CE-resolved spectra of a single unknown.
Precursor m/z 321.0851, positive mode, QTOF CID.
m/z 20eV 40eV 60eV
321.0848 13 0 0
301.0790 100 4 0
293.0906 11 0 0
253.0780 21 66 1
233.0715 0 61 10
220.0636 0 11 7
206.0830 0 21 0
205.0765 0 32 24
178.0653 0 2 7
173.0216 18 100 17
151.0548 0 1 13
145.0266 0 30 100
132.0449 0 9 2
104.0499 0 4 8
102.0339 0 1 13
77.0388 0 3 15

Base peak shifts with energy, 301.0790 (C16H11F2N2O2+) first, then 145.0266 (C7H4F3+) at the top of the ramp.
1. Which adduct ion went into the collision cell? [M+H]+
2. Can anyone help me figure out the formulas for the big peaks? 301.0790 C16H11F2N2O2+, 293.0906 C15H12F3N2O+, 220.0636 C14H8N2O+, 206.0830 C14H10N2+, 205.0765 C14H9N2+, 173.0216 C8H4F3O+, 145.0266 C7H4F3+, 102.0339 C7H4N+
3. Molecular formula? C16H11F3N2O2
4. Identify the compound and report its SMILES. O=C1CN(C(=O)c2ccccc2C(F)(F)F)c2ccccc2N1
